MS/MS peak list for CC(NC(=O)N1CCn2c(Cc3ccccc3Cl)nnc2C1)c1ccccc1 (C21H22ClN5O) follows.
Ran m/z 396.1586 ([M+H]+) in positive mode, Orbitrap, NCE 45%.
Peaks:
#Peak m/z|int|Ion
44.0494|158|C2H6N+
56.0493|32|C3H6N+
105.0696|1000|C8H9+
125.0151|64|C7H6Cl+
152.0260|45|
194.0479|32|C9H9ClN3+
206.0479|121|C10H9ClN3+
224.0585|380|
247.0744|110|C12H12ClN4+
249.0901|678|C12H14ClN4+
275.0695|64|C13H12ClN4O+
292.0961|154|C13H15ClN5O+
